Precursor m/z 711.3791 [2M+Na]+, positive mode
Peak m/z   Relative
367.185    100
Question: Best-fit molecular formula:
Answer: C17H24N6O2
Question: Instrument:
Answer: Bruker timsTOF Pro 2
Question: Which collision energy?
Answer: 40 eV
Question: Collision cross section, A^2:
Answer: 271.1
